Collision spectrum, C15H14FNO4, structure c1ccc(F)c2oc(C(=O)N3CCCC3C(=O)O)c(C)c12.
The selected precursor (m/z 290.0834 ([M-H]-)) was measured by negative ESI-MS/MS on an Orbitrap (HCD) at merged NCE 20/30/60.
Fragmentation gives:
major [>30%] | 149.040 [C9H6FO-]; 121.046 [C8H6F-]; 246.093 [C14H13FNO2-]; 290.083 [C15H13FNO4-]
moderate [5-30%] | 101.040 [C8H5-]; 41.998 [CNO-]; 177.035 [C10H6FO2-]; 189.072; 135.025 [C8H4FO-]; 108.045 [C6H6NO-]; 111.025; 151.056 [C9H8FO-]
